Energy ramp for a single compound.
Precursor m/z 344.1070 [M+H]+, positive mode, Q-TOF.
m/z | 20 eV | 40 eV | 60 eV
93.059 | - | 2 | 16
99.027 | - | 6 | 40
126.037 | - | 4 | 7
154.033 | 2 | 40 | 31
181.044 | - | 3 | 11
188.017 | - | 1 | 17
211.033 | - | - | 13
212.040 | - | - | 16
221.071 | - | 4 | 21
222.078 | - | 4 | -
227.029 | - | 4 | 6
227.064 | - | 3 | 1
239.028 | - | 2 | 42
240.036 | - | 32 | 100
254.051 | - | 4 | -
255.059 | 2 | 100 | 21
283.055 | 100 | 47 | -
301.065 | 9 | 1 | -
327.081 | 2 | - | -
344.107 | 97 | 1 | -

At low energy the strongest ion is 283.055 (C15H11N2O2S+), but at high energy 240.036 (C13H8N2OS+) outgrows it.
1. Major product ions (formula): 283.055 C15H11N2O2S+; 255.059 C14H11N2OS+; 240.036 C13H8N2OS+; 239.028 C13H7N2OS+; 212.040 C12H8N2S+; 211.033 C12H7N2S+; 181.044 C8H9N2OS+; 93.059 C6H7N+
2. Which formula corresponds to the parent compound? C17H17N3O3S
3. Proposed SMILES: CCc1cc2c(Oc3cccc(C(=O)NCCO)c3)ncnc2s1
